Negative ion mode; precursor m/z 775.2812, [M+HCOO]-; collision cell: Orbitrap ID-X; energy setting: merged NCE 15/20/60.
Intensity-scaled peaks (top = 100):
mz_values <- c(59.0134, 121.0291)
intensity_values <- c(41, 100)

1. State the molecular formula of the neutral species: C37H46O15
2. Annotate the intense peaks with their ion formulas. 121.0291 C7H5O2-, 59.0134 C2H3O2-
3. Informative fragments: 59.0134 = acetate or sugar cross-ring ion
4. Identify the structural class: Organic acids and derivatives / Carboxylic acids and derivatives
5. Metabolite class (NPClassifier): Terpenoids / Diterpenoids / Jatrophane diterpenoids
6. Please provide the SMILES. C=C1C(OC(C)=O)C(OC(=O)c2ccccc2)C(OC(C)=O)C(C)(C)C2OC(O)(C(C)C2=O)C2(OC(C)=O)CC(C)C(OC(C)=O)C2C1OC(C)=O
7. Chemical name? Kansuinin A
